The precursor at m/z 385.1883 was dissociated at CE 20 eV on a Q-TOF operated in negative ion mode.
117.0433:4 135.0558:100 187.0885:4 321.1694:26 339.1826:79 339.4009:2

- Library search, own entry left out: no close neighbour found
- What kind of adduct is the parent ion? [M+HCOO]-
- So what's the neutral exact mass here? 340.1899
- Assigned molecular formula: C19H24N4O2
- Resolved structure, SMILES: Cc1ccc(N2CCCC2)c(C(=O)NC2CC(O)C2n2cccn2)c1
- Best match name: N-[(1S,2R,3R)-3-hydroxy-2-(1H-pyrazol-1-yl)cyclobutyl]-5-methyl-2-(pyrrolidin-1-yl)benzamide
